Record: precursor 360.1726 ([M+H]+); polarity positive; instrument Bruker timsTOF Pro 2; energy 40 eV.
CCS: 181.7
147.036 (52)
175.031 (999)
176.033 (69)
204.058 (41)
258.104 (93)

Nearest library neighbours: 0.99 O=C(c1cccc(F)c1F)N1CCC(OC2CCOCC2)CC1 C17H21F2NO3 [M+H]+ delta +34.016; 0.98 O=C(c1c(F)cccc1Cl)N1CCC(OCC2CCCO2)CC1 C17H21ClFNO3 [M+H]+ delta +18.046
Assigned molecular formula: C19H22FN3O3
What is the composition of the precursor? C19H23FN3O3+
What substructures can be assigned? amide, benzene ring, piperidine, aryl fluoride
Output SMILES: O=C(c1cc2nccnc2cc1F)N1CCC(OCC2CCCO2)CC1
What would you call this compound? 6-fluoro-7-{4-[(oxolan-2-yl)methoxy]piperidine-1-carbonyl}quinoxaline
